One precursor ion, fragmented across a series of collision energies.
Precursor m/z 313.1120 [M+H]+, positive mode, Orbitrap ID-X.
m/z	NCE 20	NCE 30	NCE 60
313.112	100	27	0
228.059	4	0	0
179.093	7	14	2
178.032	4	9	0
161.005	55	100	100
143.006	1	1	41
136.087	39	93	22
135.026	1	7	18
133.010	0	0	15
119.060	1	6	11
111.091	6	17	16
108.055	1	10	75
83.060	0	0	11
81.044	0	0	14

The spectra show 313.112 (C16H17N4OS+) as the strongest signal at low energy, with 161.005 (C9H5OS+) taking its place at high energy.
Formula: C16H16N4OS
Smiles: CCn1ncc(C=NNC(=O)c2csc3ccccc23)c1C
Name: N'-[(E)-(1-ethyl-5-methyl-1H-pyrazol-4-yl)methylidene]-1-benzothiophene-3-carbohydrazide
